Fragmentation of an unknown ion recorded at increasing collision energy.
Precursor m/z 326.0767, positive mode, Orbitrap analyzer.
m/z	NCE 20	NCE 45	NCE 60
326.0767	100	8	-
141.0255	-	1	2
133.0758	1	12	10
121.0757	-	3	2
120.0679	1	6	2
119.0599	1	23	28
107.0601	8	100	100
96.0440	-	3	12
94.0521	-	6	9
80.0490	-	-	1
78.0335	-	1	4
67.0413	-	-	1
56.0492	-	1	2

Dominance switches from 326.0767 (C14H14F2N3O2S+) to 107.0601 (C6H7N2+) across the collision energy range.
adduct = [M+H]+
fragments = 133.0758 C8H9N2+; 119.0599 C7H7N2+; 107.0601 C6H7N2+
formula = C14H13F2N3O2S
smiles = n1ccccc1N1CC(NS(=O)(=O)c2cc(F)cc(F)c2)C1
name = 3,5-difluoro-N-[1-(pyridin-2-yl)azetidin-3-yl]benzene-1-sulfonamide
